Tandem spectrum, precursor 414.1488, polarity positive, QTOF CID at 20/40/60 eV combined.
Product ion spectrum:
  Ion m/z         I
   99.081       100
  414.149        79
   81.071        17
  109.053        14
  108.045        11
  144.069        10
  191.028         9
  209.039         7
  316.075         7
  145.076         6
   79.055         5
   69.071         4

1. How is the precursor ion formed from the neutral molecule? [M+H]+
2. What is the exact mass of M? 413.1409
3. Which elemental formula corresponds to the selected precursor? C21H24N3O4S+
4. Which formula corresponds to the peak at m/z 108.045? C6H6NO+
5. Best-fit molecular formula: C21H23N3O4S
6. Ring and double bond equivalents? 12
7. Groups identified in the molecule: aniline nitrogen; sulfonamide; benzene ring; pyrazole
8. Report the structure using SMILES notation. c1(OCC2CCOCC2)ccc(NS(=O)(=O)c2cnn(-c3ccccc3)c2)cc1
